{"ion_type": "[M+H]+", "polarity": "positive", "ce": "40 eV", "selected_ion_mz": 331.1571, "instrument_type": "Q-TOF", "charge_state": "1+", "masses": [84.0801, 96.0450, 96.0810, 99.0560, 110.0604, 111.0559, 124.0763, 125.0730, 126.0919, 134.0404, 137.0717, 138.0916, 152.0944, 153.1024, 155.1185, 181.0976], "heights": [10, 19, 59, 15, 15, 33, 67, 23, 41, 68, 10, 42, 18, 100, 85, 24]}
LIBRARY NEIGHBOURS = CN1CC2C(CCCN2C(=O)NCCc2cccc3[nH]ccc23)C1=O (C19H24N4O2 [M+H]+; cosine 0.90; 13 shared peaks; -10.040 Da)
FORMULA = C17H19FN4O2
FRAGMENTS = 155.1185 C8H15N2O+, 153.1024 C8H13N2O+, 134.0404 C8H5FN+
SMILES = CN1CC2C(CCCN2C(=O)NCc2ccc(C#N)c(F)c2)C1=O
